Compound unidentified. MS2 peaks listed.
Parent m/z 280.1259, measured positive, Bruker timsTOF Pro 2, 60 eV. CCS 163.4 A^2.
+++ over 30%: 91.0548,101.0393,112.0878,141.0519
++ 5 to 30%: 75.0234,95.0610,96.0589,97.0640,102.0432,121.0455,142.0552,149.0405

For [M+H]+ the neutral molecule weighs 280.1259 - 1.0073 = 279.1186.
18 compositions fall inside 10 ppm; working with C14H15F2N3O (+1.1 ppm; RDBE 8).
Identify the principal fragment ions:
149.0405 C9H6FO+, loss of C5H10FN3
141.0519 C8H7F2+, loss of C6H9N3O
112.0878 C5H10N3+, loss of C9H6F2O
75.0234 C6H3+, loss of C8H13F2N3O
Candidate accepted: c1cc(CC(=O)Nc2[nH]nc(C)c2C)cc(C(F)F)c1, C14H15F2N3O.
